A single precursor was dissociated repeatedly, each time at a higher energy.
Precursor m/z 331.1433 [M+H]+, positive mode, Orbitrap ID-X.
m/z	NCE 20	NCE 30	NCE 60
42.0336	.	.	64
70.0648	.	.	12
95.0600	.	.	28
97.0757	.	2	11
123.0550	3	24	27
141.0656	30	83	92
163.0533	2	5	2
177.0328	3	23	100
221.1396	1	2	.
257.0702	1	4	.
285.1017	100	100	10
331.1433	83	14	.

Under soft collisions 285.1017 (C11H17N4O3S+) leads; under hard collisions 177.0328 (C5H9N2O3S+) leads.
Q: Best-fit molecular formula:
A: C13H22N4O4S
Q: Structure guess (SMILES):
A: CCOC(=O)N1CCCN(S(=O)(=O)c2cn(C)c(C)n2)CC1
